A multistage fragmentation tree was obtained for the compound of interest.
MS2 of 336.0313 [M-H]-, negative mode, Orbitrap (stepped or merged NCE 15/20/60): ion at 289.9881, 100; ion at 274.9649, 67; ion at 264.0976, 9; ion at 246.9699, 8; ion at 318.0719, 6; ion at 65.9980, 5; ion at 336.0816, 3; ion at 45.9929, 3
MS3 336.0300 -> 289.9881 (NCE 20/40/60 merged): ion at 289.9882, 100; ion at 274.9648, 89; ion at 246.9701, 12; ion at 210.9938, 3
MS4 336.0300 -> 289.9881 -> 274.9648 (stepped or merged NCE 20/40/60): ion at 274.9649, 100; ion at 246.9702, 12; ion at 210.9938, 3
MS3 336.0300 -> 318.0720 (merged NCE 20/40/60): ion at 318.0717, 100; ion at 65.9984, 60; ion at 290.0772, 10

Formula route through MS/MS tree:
C15H12Cl2N3O2- -(C2H6O)-> C13H6Cl2N3O- -(CH3)-> C12H3Cl2N3O-
Which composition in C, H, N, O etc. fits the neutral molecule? C15H13Cl2N3O2
Identify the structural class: Indoles and derivatives / Indolecarboxylic acids and derivatives
Annotation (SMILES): C(#N)C(=CN)c1c(C(=O)OCC)n(C)c2c(Cl)c(Cl)ccc12
What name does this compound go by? KH-CB19
